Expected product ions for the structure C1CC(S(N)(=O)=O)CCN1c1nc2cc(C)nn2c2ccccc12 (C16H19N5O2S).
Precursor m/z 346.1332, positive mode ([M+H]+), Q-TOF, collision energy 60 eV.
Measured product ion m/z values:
(142.053 23); (143.061 50); (155.061 14); (170.073 21); (182.073 22); (183.081 25); (184.088 33); (196.086 24); (197.094 35); (207.081 13); (209.090 14); (210.097 13); (211.099 100); (223.099 42); (224.113 39); (265.145 47)
CCS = 178.2
